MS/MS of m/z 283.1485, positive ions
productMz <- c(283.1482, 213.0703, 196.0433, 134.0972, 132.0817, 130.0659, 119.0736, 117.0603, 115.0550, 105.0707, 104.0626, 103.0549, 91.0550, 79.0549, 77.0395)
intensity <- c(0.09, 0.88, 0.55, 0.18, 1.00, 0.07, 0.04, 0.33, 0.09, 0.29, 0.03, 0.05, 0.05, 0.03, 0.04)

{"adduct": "[M+H]+", "formula": "C14H22N2O2S", "name": "N-(3-methylbutan-2-yl)-1,2,3,4-tetrahydroisoquinoline-2-sulfonamide", "smiles": "CC(C)C(C)NS(=O)(=O)N1CCc2ccccc2C1", "instrument": "Bruker timsTOF Pro 2", "collision_energy": "stepped 20/40/60 eV", "ccs": "162.6"}
